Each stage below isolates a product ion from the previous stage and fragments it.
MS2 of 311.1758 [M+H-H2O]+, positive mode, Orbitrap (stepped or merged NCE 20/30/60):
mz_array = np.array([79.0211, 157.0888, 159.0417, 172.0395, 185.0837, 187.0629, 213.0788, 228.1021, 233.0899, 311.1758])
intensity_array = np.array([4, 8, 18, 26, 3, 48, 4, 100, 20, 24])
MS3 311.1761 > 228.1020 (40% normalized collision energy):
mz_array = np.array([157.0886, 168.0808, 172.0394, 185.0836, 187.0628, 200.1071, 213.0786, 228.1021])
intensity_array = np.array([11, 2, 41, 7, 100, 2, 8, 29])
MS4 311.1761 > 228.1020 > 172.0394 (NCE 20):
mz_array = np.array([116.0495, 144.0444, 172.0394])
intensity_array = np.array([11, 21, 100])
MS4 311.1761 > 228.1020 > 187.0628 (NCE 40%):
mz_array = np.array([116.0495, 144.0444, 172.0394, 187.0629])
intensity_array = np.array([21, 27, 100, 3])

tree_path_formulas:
C19H23N2O2+ -(C5H9N)-> C14H14NO2+ -(C4H8)-> C10H6NO2+
C19H23N2O2+ -(C5H9N)-> C14H14NO2+ -(C3H5)-> C11H9NO2+
Question: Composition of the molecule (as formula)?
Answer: C19H24N2O3
Question: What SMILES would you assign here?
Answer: COc1ccc2c(c1)c(C(=O)NCC(O)C1CC1)c(C)n2C1CC1
